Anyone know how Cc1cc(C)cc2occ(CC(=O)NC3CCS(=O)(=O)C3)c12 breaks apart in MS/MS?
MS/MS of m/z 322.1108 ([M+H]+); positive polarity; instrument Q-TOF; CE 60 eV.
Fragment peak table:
High:
91.0547,116.0620 [C9H8+],159.0813 [C11H11O+]
Mid:
103.0548 [C8H7+],115.0551 [C9H7+],128.0623 [C10H8+],129.0700 [C10H9+]
Low:
105.0709 [C8H9+],127.0545 [C10H7+],131.0850 [C10H11+],144.0580 [C10H8O+]
